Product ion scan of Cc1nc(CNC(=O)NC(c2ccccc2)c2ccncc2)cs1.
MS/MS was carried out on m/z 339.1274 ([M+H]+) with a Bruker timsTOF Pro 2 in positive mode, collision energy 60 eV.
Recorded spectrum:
- 70.9954,30
- 80.0500,5 (C5H6N+)
- 112.0221,43 (C5H6NS+)
- 115.0545,5
- 139.0548,2
- 140.0621,3
- 141.0699,13
- 166.0652,7 (C12H8N+)
- 167.0733,100 (C12H9N+)
- 169.0879,22 (C12H11N+)
- 182.0845,4 (C12H10N2+)
- 183.0924,4 (C12H11N2+)
Collision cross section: 184.1
